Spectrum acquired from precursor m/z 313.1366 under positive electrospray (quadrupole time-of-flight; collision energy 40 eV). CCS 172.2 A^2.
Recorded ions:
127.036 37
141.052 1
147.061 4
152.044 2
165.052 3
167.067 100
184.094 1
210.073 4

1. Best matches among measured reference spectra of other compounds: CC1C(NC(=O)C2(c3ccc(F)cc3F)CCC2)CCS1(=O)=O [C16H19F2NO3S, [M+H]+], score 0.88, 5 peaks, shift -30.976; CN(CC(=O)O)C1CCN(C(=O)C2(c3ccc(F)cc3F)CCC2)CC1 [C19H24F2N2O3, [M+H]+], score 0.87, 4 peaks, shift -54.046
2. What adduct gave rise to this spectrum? [M+H]+
3. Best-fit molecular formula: C15H18F2N2O3
4. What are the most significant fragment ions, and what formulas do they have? 167.067 C10H9F2+; 147.061 C10H8F+; 127.036 C7H5F2+
5. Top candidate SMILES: CC(CNC(=O)N1CCc2c(F)cc(F)cc2C1C)C(=O)O
6. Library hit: 3-[(5,7-difluoro-1-methyl-1,2,3,4-tetrahydroisoquinoline-2-carbonyl)amino]-2-methylpropanoic acid
